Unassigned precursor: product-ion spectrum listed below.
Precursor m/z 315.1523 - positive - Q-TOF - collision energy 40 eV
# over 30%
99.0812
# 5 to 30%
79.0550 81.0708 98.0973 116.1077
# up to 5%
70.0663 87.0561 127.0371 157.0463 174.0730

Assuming [M+H]+, subtracting the adduct gives 315.1523 - 1.0073 = 314.1450 Da for the neutral.
Of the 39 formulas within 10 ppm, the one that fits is C15H20F2N2O3 (+2.6 ppm, RDBE 6).
Identify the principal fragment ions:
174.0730 C8H10F2NO+, loss of C7H11NO2
116.1077 C6H14NO+, loss of C9H7F2NO2
99.0812 C6H11O+, loss of C9H10F2N2O2
98.0973 C6H12N+, loss of C9H9F2NO3
81.0708 C6H9+, loss of C9H12F2N2O3
Give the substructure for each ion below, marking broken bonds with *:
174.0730 *NCCOc1ccc(F)c(F)c1
116.1077 *NC(C)C1CCCO1
99.0812 *C(C)C1CCCO1
Hence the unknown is CC(NC(=O)NCCOc1ccc(F)c(F)c1)C1CCCO1, corresponding to C15H20F2N2O3.
